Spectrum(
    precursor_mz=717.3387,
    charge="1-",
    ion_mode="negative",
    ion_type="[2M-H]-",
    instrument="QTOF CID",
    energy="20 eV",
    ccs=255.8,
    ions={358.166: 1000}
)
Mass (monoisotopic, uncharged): 359.1733. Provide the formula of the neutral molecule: C20H25NO5. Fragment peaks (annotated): 358.166 C20H24NO5-.
